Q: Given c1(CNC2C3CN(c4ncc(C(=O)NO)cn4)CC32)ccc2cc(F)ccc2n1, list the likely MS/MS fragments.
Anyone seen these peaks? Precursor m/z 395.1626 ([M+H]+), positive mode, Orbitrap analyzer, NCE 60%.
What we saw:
- STRONG (over 30%): 160.0556 [C10H7FN+] / 178.0667 / 201.0775 [C10H9N4O+]
- MEDIUM (5 to 30%): 65.0387 [C5H5+] / 80.0495 [C5H6N+] / 131.0480 / 133.0450 / 136.0381 [C5H4N4O+] / 138.0300 [C5H4N3O2+] / 159.0430 / 159.0794 / 161.0637 [C10H8FN+] / 174.0668 [C9H8N3O+] / 186.0540 / 199.0620 [C10H7N4O+] / 219.0885 [C10H11N4O2+]
